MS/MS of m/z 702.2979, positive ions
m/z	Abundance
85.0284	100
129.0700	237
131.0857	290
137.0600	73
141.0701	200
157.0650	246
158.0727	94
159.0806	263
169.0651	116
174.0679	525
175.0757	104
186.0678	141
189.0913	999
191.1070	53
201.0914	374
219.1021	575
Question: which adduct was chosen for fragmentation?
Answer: [M+NH4]+
Question: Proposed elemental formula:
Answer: C32H44O16
Question: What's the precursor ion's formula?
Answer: C32H48NO16+
Question: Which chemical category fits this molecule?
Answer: Lignans, neolignans and related compounds > Lignan glycosides
Question: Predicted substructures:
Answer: alcohol; methoxy; glycoside; benzene ring
Question: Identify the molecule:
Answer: Clemastanin B
Question: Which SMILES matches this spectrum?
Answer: COc1cc(CC2COC(c3ccc(OC4OC(CO)C(O)C(O)C4O)c(OC)c3)C2CO)ccc1OC1OC(CO)C(O)C(O)C1O
Question: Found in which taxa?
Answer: Sedum sarmentosum
Question: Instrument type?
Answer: Orbitrap ID-X
Question: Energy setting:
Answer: NCE 60
